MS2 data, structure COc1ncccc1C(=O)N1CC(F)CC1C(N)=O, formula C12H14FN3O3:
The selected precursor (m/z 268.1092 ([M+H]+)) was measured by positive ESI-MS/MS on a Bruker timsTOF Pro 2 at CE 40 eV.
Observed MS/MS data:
mz,intensity,formula
136.0398,100,C7H6NO2+
122.0242,15,C6H4NO2+
108.0450,7,
106.0296,8,
94.0295,4,
80.0501,13,
78.0344,25,
CCS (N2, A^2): 155.5
